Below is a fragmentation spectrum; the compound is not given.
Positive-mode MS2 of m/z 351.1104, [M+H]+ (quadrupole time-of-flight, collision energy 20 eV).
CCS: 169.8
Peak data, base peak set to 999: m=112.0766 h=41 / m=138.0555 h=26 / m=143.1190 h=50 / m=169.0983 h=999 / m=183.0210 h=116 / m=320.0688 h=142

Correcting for [M+H]+, the parent compound comes out at 351.1104 - 1.0073 = 350.1031 Da.
Taking C13H17F3N4O2S from the 109 candidates at 10 ppm (+2.0 ppm error, RDBE 6).
Top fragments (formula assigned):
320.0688 C12H13F3N3O2S+, loss of methylamine (CH5N)
183.0210 C5H6F3N2S+, loss of C8H12N2O2
169.0983 C8H13N2O2+, loss of C5H5F3N2S
143.1190 C7H15N2O+, loss of C6H3F3N2OS
112.0766 C6H10NO+, loss of C7H8F3N3OS
The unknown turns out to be N-methyl-2-[({[4-(trifluoromethyl)-1,3-thiazol-2-yl]methyl}carbamoyl)amino]cyclopentane-1-carboxamide; its formula is C13H17F3N4O2S and its SMILES is CNC(=O)C1CCCC1NC(=O)NCc1nc(C(F)(F)F)cs1.
